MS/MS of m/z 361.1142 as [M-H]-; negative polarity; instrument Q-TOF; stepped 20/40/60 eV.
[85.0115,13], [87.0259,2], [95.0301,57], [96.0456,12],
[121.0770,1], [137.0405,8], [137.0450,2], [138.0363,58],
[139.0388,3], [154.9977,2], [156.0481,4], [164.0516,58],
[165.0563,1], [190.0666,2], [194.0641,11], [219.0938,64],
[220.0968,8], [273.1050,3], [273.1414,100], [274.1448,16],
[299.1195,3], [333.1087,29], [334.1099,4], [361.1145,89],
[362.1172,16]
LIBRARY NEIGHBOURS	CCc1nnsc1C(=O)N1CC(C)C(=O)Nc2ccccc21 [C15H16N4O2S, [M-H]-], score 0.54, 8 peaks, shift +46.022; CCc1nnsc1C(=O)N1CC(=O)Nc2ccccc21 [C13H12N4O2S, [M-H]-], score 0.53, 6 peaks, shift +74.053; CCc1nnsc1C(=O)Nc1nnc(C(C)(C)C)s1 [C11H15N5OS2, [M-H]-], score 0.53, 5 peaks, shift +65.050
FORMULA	C17H19FN4O2S
FRAGMENTS	219.0938 C12H12FN2O-, 164.0516 C9H7FNO-, 138.0363 C7H5FNO-, 96.0456 C5H6NO-, 95.0301 C6H4F-
GROUPS	amide; benzene ring; piperidine; aryl fluoride
SMILES	CCc1nnsc1C(=O)N1CCC(NC(=O)c2ccc(F)cc2)CC1
